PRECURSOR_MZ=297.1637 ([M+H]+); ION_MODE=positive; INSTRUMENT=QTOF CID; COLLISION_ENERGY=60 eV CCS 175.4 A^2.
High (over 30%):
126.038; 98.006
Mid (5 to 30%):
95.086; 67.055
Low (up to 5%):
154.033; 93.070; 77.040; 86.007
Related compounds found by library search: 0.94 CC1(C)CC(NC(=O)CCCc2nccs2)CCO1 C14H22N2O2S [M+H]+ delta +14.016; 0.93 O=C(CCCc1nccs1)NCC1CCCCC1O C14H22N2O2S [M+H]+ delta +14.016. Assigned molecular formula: C15H24N2O2S. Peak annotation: 126.038 C6H8NS+; 98.006 C4H4NS+; 95.086 C7H11+. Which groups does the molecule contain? amide, methoxy, thiazole. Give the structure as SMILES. O(C)C1(C)CC(NC(=O)CCCc2nccs2)C1(C)C.
